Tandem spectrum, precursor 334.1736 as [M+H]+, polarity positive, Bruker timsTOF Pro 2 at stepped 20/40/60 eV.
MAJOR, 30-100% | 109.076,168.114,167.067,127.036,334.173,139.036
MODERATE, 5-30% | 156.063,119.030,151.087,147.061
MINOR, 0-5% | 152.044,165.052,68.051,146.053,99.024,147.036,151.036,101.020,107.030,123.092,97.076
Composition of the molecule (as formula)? C18H21F2N3O. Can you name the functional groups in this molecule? amide; benzene ring; pyrazole; aryl fluoride. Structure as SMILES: Cc1n[nH]c(C)c1CCC(=O)NC1(c2ccc(F)cc2F)CCC1.
